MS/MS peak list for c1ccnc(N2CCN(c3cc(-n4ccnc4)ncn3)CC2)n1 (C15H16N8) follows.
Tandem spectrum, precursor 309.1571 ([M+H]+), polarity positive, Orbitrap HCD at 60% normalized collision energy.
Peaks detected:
<pre>
69.044 | 24 [C3H5N2+];
93.044 | 9 [C5H5N2+];
97.039 | 7;
119.060 | 7 [C7H7N2+];
120.055 | 8 [C6H6N3+];
122.071 | 36 [C6H8N3+];
133.063 | 8 [C7H7N3+];
148.087 | 100 [C8H10N3+];
161.082 | 13 [C8H9N4+];
188.093 | 50 [C9H10N5+];
214.109 | 10 [C11H12N5+];
309.157 | 8 [C15H17N8+]
</pre>
